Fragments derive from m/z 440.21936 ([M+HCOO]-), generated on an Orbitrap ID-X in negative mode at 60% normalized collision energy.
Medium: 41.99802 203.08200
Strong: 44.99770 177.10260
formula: C23H29N3O3
fragments: 203.08200 C11H11N2O2-; 177.10260 C10H13N2O-; 41.99802 CNO-
rdbe: 11
smiles: c1ccccc1CNC(=O)C(C)NC(=O)C(c1ccccc1)N1CCC(O)CC1
